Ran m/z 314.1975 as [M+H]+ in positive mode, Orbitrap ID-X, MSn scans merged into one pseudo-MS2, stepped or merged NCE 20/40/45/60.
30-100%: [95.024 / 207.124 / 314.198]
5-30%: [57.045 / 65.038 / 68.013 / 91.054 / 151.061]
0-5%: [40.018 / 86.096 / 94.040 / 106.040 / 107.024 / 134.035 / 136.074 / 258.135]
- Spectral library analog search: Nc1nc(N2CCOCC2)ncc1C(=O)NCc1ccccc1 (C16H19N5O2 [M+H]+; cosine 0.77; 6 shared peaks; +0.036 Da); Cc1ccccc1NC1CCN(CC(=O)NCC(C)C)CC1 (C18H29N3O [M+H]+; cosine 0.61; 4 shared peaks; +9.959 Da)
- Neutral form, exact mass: 313.1903
- Candidate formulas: C17H23N5O (-0.1 ppm), C13H28FNO6 (+0.5 ppm), C17H31NS2 (+1.4 ppm), C12H23F4N5 (+4.0 ppm); 9 CHNOPSFCl formulas within 5 ppm
- Provide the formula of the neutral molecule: C17H23N5O
- Which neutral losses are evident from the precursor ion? C4H8 (butene) to 258.135
- What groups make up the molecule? amide; benzene ring; pyrimidine
- What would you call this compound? 4-AMINO-N-BENZYL-2-[BUTYL(METHYL)AMINO]PYRIMIDINE-5-CARBOXAMIDE
- What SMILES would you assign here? CCCCN(C)c1ncc(C(=O)NCc2ccccc2)c(N)n1
